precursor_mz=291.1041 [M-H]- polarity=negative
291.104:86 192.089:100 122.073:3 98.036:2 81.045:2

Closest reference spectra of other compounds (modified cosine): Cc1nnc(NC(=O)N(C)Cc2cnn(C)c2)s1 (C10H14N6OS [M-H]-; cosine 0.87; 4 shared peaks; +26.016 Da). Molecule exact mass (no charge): 292.1106. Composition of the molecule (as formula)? C12H16N6OS. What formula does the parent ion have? C12H15N6OS-. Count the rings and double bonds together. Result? 8. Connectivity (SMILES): CN(Cc1cnn(C)c1)C(=O)Nc1nnc(C2CC2)s1. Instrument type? Bruker timsTOF Pro 2. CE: 20/40/60 eV combined. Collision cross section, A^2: 173.2.
